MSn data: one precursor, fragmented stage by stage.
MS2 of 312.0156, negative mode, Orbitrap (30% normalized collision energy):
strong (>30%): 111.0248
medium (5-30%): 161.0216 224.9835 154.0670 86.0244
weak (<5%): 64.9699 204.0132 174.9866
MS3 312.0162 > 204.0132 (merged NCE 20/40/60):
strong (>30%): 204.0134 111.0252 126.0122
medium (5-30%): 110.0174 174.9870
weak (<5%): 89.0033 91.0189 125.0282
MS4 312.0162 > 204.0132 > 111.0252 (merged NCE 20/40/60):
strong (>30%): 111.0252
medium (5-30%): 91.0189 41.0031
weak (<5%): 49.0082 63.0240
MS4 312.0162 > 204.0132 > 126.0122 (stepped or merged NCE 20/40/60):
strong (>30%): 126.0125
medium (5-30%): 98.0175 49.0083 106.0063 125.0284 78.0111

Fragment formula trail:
C10H9F3NO5S- -(C3H2F2O2)-> C7H7FNO3S- -(CH3NO2S)-> C6H4FO-
{"adduct": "[M-H]-", "formula": "C10H10F3NO5S", "smiles": "c1c(F)ccc(OC(F)F)c1S(=O)(=O)N(C)CC(=O)O"}
